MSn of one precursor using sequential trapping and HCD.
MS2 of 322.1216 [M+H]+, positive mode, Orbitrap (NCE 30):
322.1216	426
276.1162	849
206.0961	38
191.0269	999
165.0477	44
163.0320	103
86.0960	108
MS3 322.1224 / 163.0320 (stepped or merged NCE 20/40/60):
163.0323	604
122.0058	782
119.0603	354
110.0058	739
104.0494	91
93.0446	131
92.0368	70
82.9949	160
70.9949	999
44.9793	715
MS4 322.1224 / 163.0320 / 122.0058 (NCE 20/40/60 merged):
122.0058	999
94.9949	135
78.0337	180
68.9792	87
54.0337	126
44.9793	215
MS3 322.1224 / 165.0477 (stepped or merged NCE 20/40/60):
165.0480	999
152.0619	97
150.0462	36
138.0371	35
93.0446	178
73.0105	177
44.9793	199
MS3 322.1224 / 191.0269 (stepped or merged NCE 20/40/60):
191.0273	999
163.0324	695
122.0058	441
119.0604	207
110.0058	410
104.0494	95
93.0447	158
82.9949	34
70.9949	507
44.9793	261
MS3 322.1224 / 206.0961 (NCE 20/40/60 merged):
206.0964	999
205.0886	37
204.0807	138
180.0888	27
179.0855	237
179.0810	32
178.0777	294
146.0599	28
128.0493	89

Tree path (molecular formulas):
C15H20N3O3S+, minus C7H13NO3 gives C8H7N2S+, minus C2H3N gives C6H4NS+
C15H20N3O3S+, minus C7H11NO3 gives C8H9N2S+
C15H20N3O3S+, minus C6H13NO2 gives C9H7N2OS+
- Predicted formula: C15H19N3O3S
- Which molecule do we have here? EiM08-09945
- Predicted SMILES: Cc1nc(-n2cccc2)sc1C(=O)NC(CC(C)C)C(=O)O
